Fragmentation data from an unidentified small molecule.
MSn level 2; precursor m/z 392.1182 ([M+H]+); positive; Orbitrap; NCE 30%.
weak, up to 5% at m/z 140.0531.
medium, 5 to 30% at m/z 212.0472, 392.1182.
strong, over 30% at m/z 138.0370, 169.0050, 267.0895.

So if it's [M+H]+, the molecule itself is 392.1182 - 1.0073 = 391.1109 Da.
Taking C19H22ClN3O2S from the 73 candidates at 5 ppm (-3.1 ppm error, RDBE 10).
Fragment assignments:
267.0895 C13H16ClN2O2+, loss of C6H7NS
212.0472 C10H11ClNO2+, loss of C9H12N2S
169.0050 C8H6ClO2+, loss of C11H17N3S
138.0370 C7H8NS+, loss of C12H15ClN2O2
The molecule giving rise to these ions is COc1ccc(Cl)cc1C(=O)N1CCN(Cc2nc(C3CC3)cs2)CC1 (C19H22ClN3O2S).
